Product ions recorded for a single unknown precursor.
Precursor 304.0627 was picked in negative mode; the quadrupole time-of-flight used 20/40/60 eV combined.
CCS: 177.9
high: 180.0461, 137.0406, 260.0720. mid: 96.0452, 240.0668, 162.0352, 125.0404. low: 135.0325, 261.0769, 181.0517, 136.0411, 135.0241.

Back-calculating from [M-H]-, 304.0627 + 1.0073 yields a neutral mass of 305.0700 Da.
Elemental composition C15H12FNO5 (+0.1 ppm, RDBE 10), picked from 57 formulas within 10 ppm.
Here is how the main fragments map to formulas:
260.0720 C14H11FNO3-, loss of carbon dioxide (CO2)
240.0668 C14H10NO3-, loss of CHFO2
180.0461 C9H7FNO2-, loss of C6H4O3
137.0406 C8H6FO-, loss of C7H5NO4
96.0452 C5H6NO-, loss of C10H5FO4
Record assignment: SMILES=c1cc(F)c2c(c1)CC(C(=O)NCc1ccc(C(=O)O)o1)O2; formula=C15H12FNO5
